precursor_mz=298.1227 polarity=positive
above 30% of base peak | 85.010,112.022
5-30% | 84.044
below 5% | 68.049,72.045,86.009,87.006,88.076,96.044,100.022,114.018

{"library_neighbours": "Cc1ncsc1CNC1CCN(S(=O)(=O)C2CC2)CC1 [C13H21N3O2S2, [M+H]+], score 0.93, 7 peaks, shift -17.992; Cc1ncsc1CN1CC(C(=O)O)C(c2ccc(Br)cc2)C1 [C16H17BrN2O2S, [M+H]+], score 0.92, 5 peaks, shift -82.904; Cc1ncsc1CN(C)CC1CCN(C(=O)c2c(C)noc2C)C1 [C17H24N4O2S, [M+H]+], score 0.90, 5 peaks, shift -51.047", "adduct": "[M+H]+", "candidate_formulas": "C13H19N3O3S (+2.4 ppm), C12H21ClFNO4 (+3.7 ppm), C11H21FNO5P (+4.3 ppm), C10H23N3O3S2 (-9.0 ppm); 31 CHNOPSFCl formulas within 10 ppm", "formula": "C13H19N3O3S", "precursor_ion": "C13H20N3O3S+", "fragments": "112.022 C5H6NS+; 84.044 C4H6NO+; 68.049 C4H6N+", "rdbe": "6", "groups": "amide; lactam; methoxy; thiazole", "smiles": "COCCN(Cc1scnc1C)C(=O)C1CCC(=O)N1", "instrument": "Bruker timsTOF Pro 2", "collision_energy": "60 eV", "ccs": "165.2"}
